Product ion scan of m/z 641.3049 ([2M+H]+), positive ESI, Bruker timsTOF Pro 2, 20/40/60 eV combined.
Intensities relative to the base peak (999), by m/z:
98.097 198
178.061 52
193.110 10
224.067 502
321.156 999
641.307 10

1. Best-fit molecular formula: C15H20N4O4
2. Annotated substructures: carboxylic acid; amide; lactam; pyrazole
3. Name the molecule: 2-[3-(1-cyclopentyl-5-oxopyrrolidine-3-amido)-1H-pyrazol-1-yl]acetic acid
4. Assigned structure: O=C(O)Cn1ccc(NC(=O)C2CC(=O)N(C3CCCC3)C2)n1
